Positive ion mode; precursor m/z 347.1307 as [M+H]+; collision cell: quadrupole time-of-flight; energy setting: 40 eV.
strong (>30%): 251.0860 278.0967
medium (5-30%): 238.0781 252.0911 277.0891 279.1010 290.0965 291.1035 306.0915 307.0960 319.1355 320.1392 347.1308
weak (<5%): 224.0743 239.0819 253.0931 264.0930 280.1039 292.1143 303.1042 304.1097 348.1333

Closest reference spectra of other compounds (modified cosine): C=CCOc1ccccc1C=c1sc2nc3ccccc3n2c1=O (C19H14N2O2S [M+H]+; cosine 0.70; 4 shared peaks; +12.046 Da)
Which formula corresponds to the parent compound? C20H15FN4O
What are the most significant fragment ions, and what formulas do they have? 319.1355 C19H16FN4+; 306.0915 C17H11FN4O+; 291.1035 C17H12FN4+
Which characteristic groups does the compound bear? benzene ring; imidazole; aryl fluoride
Deduced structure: c1(F)cccc2c1nc(-c1ccc(Oc3cnccn3)cc1)n2C1CC1
